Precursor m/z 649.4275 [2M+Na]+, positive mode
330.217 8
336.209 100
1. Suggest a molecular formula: C16H31N3OS
2. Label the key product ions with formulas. 336.209 C16H31N3NaOS+
3. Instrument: Bruker timsTOF Pro 2
4. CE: 20 eV
5. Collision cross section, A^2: 260.3
